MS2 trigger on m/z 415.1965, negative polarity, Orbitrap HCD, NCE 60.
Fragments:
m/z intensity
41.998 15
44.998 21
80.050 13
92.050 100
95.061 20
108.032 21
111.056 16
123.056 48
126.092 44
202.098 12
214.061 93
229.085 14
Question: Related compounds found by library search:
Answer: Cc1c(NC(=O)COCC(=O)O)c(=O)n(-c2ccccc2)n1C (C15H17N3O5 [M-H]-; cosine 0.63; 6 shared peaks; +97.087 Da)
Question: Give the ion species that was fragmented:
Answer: [M+HCOO]-
Question: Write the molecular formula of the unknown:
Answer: C20H26N4O3
Question: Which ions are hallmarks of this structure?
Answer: 41.998 = cyanate
Question: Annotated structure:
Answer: Cc1c(NC(=O)CNC(=O)C2CCCCC2)c(=O)n(-c2ccccc2)n1C
